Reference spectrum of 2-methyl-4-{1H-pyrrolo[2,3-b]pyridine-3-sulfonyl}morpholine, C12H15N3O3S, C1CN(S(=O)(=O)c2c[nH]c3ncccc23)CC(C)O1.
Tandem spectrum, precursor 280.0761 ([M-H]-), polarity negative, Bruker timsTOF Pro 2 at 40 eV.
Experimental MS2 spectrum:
s [>30%]: 116.0383 [C7H4N2-]	132.0334. m [5-30%]: 115.0308 [C7H3N2-]	180.0005 [C7H4N2O2S-]. w [<5%]: 280.0760 [C12H14N3O3S-].
